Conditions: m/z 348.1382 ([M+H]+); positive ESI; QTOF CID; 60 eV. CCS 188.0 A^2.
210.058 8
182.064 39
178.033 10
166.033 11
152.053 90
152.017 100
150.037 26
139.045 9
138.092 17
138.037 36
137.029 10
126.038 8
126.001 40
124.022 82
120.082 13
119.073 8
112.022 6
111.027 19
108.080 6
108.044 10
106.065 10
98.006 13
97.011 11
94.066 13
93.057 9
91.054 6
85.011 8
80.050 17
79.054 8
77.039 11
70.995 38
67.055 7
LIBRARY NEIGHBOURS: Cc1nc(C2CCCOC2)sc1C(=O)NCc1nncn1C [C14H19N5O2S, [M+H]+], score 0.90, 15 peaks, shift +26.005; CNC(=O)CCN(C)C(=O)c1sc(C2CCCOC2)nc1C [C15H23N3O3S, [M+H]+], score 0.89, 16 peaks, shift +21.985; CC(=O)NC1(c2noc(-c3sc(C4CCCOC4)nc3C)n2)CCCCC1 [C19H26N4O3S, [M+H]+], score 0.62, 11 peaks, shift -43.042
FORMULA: C17H21N3O3S
NAME: N,4-dimethyl-2-(oxan-3-yl)-N-[(6-oxo-1,6-dihydropyridin-2-yl)methyl]-1,3-thiazole-5-carboxamide
SMILES: Cc1nc(C2CCCOC2)sc1C(=O)N(C)Cc1cccc(=O)[nH]1
